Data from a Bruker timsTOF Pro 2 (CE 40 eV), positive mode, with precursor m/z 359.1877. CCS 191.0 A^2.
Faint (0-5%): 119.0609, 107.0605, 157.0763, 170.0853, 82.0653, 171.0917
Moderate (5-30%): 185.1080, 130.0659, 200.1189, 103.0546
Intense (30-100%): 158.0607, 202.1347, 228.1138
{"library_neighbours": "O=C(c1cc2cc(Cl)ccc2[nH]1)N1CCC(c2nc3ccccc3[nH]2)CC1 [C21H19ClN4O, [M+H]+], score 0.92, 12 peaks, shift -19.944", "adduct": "[M+H]+", "formula": "C22H22N4O", "smiles": "c1ccc2nc(C3CCN(C(=O)c4cc5ccc(C)cc5[nH]4)CC3)[nH]c2c1"}
